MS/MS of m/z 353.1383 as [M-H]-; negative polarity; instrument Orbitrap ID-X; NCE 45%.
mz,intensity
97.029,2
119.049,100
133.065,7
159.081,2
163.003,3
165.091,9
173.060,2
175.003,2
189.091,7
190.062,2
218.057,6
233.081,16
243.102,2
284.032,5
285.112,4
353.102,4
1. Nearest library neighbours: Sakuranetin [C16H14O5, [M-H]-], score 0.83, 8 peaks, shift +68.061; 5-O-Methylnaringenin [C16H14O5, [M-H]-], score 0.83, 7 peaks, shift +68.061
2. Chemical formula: C21H22O5
3. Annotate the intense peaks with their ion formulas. 285.112 C17H17O4-, 233.081 C13H13O4-, 218.057 C12H10O4-, 189.091 C12H13O2-, 165.091 C10H13O2-, 133.065 C9H9O-, 119.049 C8H7O-
4. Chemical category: Flavans
5. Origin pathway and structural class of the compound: Shikimates and Phenylpropanoids; Flavonoids; Flavanones
6. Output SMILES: COc1cc(O)c(CC=C(C)C)c2c1C(=O)CC(c1ccc(O)cc1)O2
7. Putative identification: Isoxanthohumol(Sophora)
